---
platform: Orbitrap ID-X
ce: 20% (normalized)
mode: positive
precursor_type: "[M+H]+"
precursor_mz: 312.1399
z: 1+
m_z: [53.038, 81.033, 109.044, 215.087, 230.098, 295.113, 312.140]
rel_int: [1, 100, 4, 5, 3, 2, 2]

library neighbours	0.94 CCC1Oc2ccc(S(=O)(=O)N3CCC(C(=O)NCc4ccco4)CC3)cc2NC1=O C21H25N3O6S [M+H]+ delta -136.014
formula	C19H18FNO2
groups	secondary amine; benzene ring; furan; aryl fluoride
smiles	c1(F)ccccc1COc1cccc(CNCc2ccco2)c1
